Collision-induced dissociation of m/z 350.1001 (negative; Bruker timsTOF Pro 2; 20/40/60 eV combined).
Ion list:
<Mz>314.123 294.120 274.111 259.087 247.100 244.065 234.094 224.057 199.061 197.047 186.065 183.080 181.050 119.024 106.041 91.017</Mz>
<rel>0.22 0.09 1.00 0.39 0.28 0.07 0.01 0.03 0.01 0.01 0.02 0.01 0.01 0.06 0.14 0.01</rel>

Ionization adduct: [M+Cl]-
Which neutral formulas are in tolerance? C13H16F3N5O (0.0 ppm), C11H21N7S2 (+2.3 ppm), C15H19F2NO4 (+7.9 ppm); 37 CHNOPSFCl formulas within 10 ppm
Give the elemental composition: C13H16F3N5O
Any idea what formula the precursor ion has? C13H16ClF3N5O-
List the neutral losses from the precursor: ClH (hydrogen chloride) to 314.123
Total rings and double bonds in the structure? 7
2D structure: Cc1cc(C(=O)NC(c2c(C)nn(C)c2C)C(F)(F)F)[nH]n1
Which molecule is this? 3-methyl-N-[2,2,2-trifluoro-1-(1,3,5-trimethyl-1H-pyrazol-4-yl)ethyl]-1H-pyrazole-5-carboxamide
